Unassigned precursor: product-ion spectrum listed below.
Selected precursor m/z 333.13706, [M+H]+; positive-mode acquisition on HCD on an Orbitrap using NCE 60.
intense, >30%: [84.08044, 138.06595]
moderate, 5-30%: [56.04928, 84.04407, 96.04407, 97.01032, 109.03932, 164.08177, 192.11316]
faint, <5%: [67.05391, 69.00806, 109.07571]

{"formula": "C16H20N4O2S", "smiles": "O=C(Cc1cccs1)NC1CCN(c2nc(=O)cc(C)[nH]2)CC1"}
